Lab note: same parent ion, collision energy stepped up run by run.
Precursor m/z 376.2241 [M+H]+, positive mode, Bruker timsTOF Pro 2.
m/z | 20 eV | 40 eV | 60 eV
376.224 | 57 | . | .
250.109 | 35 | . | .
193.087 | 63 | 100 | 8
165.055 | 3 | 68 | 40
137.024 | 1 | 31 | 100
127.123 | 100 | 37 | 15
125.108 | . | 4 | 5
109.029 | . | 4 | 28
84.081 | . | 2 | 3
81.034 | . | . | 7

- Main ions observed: 250.109 C13H16NO4+, 193.087 C11H13O3+, 165.055 C9H9O3+, 127.123 C7H15N2+
- Neutral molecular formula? C20H29N3O4
- Structure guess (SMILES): CCOc1ccc(C(=O)NCC(=O)N2CCN3CCCC3C2)cc1OCC
